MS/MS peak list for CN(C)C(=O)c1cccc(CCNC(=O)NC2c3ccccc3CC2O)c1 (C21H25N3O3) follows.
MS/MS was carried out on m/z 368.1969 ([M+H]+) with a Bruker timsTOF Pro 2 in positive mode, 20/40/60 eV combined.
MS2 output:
LARGE:
133.065, 148.076, 150.092, 193.134, 219.114, 236.140
MEDIUM:
174.056, 176.108
Collision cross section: 185.0
